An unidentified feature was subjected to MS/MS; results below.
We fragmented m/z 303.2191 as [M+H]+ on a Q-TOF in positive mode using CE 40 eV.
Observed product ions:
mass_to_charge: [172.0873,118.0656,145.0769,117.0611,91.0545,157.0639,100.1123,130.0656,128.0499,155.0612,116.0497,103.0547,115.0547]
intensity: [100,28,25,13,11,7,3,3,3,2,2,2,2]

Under [M+H]+, neutral M equals 303.2191 - 1.0073 = 302.2118 Da.
Within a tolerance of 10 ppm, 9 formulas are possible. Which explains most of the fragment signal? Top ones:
C17H26N4O +3.8 ppm, 93%
C14H30N4OS -7.3 ppm, 8%
C10H23FN10 +8.9 ppm, 10%
Scoring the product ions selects C17H26N4O (mass error +3.8 ppm, RDBE 7).
How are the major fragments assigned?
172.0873 C10H10N3+, loss of C7H17NO
130.0656 C9H8N+, loss of C8H19N3O
118.0656 C8H8N+, loss of C9H19N3O
100.1123 C6H14N+, loss of C11H13N3O
91.0545 C7H7+, loss of C10H20N4O; benzyl/tropylium
Pieces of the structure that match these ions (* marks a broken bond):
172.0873 *C(C)c1ccc(-n2cncn2)cc1
130.0656 *CNC(C)c1ccc(*)cc1
118.0656 *NC(C)c1ccc(*)cc1
100.1123 *NCC(*)(CC)CC
This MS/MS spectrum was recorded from CCC(CC)(CNC(C)c1ccc(-n2cncn2)cc1)OC, which has the formula C17H26N4O.
